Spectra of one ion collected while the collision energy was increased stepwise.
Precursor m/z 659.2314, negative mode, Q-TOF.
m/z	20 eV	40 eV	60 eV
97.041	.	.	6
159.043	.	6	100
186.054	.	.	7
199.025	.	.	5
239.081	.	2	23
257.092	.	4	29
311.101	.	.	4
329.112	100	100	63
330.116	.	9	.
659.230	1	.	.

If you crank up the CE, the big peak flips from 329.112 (C15H16F3N2O3-) to 159.043 (C8H6F3-).
Give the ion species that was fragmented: [2M-H]-
Which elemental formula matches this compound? C15H17F3N2O3
Structure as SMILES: O=C(O)CCN1CCN(Cc2ccc(C(F)(F)F)cc2)C(=O)C1
Give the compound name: 3-(3-oxo-4-{[4-(trifluoromethyl)phenyl]methyl}piperazin-1-yl)propanoic acid
